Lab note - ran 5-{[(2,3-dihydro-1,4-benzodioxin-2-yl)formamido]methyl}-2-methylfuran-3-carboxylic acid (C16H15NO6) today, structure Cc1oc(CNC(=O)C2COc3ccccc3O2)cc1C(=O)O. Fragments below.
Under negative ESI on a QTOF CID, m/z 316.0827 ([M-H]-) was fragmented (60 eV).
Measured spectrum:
≤ 5 %:
83.051 / 93.035 / 149.027
5–30 %:
134.025 / 110.062 / 118.030 / 107.038
> 30 %:
109.030 / 108.046 / 108.022 / 81.022
CCS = 167.6
